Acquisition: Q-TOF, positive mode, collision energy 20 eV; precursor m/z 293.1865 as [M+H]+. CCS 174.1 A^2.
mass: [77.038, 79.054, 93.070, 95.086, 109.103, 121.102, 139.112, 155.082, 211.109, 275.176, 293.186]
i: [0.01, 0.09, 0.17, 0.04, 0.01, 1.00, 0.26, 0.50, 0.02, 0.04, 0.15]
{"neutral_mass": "292.1787", "precursor_ion": "C16H25N2O3+", "fragments": "155.082 C7H11N2O2+; 139.112 C9H15O+; 121.102 C9H13+; 93.070 C7H9+; 79.054 C6H7+", "formula": "C16H24N2O3", "rdbe": "6", "groups": "amide", "smiles": "CC(C)c1cc(C(=O)NC2CCOC23CCCCC3)on1", "name": "N-{1-oxaspiro[4.5]decan-4-yl}-3-(propan-2-yl)-1,2-oxazole-5-carboxamide"}
